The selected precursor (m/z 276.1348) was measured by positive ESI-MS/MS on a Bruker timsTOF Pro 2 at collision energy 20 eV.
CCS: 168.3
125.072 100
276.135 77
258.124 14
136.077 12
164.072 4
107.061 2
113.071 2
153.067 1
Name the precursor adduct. [M+H]+
Neutral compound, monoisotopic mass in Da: 275.1270
Which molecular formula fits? C14H17N3O3
Q: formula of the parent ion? C14H18N3O3+
Which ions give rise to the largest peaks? 258.124 C14H16N3O2+; 164.072 C9H10NO2+; 136.077 C8H10NO+; 125.072 C6H9N2O+
Number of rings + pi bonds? 8
Which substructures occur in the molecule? amide, alcohol, methoxy, benzene ring, pyrazole
Suggested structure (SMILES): COc1ccc(NC(=O)Cn2cc(CCO)cn2)cc1
